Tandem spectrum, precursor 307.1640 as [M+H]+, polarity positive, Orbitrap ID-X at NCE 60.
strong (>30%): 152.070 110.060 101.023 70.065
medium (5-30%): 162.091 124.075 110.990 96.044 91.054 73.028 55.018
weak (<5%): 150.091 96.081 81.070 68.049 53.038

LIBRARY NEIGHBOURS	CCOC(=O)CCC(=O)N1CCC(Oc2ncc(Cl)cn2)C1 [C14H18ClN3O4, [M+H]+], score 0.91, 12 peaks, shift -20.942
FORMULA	C16H22N2O4
PRECURSOR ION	C16H23N2O4+
FRAGMENTS	152.070 C8H10NO2+; 124.075 C7H10NO+; 110.060 C6H8NO+; 101.023 C4H5O3+; 70.065 C4H8N+
SMILES	CCOC(=O)CCC(=O)N1CCC(Oc2ccc(C)cn2)C1
